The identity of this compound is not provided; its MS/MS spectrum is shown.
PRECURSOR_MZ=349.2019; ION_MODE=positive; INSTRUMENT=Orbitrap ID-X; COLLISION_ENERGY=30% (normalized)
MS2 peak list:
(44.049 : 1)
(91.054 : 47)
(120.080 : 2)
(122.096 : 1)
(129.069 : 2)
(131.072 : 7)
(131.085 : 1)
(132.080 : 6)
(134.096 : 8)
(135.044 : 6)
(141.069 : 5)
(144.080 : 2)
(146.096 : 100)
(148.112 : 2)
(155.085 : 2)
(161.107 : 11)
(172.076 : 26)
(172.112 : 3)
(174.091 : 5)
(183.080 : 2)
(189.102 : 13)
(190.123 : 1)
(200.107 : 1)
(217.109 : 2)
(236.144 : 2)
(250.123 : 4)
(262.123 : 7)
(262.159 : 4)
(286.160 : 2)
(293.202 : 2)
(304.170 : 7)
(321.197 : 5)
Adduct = [M+H]+
Neutral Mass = 348.1950
Fragments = 174.091 C11H12NO+; 146.096 C10H12N+; 134.096 C9H12N+; 132.080 C9H10N+; 131.072 C9H9N+; 91.054 C7H7+
Formula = C21H24N4O
Rdbe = 12
Smiles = Cc1ccc(-n2cc(C(=O)NC(C)CCc3ccccc3)nn2)cc1C
